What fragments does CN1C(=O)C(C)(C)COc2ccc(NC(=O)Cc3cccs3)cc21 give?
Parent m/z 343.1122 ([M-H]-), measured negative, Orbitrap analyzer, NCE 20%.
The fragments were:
97.012 (rel. int. 43) "C5H5S-"; 231.077 (rel. int. 23) "C12H11N2O3-"; 328.090 (rel. int. 14) "C17H16N2O3S-"; 343.113 (rel. int. 100) "C18H19N2O3S-"
